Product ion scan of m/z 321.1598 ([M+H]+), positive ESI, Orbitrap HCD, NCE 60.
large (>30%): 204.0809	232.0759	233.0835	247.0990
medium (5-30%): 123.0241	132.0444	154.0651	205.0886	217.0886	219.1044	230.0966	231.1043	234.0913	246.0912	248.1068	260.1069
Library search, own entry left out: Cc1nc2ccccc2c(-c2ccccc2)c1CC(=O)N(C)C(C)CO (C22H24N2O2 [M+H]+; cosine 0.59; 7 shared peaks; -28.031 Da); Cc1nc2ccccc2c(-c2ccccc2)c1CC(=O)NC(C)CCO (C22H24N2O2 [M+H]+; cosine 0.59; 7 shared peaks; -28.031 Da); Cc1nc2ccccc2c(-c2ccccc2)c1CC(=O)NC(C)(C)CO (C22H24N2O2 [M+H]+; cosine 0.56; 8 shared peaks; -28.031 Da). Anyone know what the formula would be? C20H20N2O2. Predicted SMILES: COc1cccc(-c2[nH]c3ccccc3c2C2CCC(=O)N2C)c1.
